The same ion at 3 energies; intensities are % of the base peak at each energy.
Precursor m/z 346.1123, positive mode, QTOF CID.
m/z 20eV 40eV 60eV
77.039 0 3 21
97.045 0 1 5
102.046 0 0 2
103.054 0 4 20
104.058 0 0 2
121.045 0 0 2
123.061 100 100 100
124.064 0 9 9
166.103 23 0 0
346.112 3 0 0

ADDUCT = [M+H]+
FORMULA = C18H17ClFN3O
SMILES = Cc1cc(CNC(C)c2noc(-c3ccc(Cl)cc3)n2)ccc1F
